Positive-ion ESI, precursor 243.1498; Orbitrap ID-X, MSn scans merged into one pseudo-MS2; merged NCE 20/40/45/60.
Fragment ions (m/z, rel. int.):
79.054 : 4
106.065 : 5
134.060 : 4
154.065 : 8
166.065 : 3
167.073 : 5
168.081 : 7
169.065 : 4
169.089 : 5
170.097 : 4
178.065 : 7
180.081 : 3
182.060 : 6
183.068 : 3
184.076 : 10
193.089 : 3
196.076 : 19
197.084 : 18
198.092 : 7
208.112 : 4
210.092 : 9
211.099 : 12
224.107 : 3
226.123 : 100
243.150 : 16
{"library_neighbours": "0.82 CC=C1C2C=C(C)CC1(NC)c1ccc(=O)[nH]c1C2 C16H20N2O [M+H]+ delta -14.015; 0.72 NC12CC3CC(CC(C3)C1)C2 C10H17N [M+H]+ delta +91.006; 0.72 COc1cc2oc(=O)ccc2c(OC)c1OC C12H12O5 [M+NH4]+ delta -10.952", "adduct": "[M+H]+", "neutral_mass": "242.1419", "formula": "C15H18N2O", "fragments": "226.123 C15H16NO+; 211.099 C14H13NO+; 210.092 C14H12NO+; 198.092 C13H12NO+; 197.084 C13H11NO+; 196.076 C13H10NO+; 184.076 C12H10NO+; 154.065 C11H8N+", "rdbe": "8", "class": "Organoheterocyclic compounds > Quinolines and derivatives > Quinolones and derivatives", "np_class": "Alkaloids; Pseudoalkaloids; Terpenoid alkaloids", "smiles": "CC=C1C2C=C(C)CC1(N)c1ccc(=O)[nH]c1C2", "name": "Huperzine A", "reported_from": "Huperzia serrata, Phlegmariurus varius, Huperzia selago, among others"}
